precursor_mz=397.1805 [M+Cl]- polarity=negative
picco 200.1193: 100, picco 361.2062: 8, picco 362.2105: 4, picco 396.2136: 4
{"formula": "C22H26N4O", "fragments": "362.2105 C22H26N4O-, 361.2062 C22H25N4O-, 200.1193 C12H14N3-", "smiles": "Cc1ccccc1C(C)NC(=O)N1CCC(c2nc3ccccc3[nH]2)CC1", "instrument": "Bruker timsTOF Pro 2", "collision_energy": "stepped 20/40/60 eV", "ccs": "201.3"}
